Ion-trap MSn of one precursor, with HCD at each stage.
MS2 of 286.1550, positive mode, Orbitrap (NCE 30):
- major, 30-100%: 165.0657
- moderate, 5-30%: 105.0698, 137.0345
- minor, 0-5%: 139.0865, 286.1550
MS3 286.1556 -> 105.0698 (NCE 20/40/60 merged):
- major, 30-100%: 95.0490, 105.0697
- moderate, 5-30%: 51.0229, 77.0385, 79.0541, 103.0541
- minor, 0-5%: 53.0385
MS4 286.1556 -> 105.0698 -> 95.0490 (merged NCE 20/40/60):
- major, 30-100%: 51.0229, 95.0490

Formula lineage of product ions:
C16H20N3O2+ -(C8H11N3O2)-> C8H9+
Adduct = [M+H]+
Formula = C16H19N3O2
Smiles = CCn1cc(NC(=O)NC(C)c2ccccc2)ccc1=O
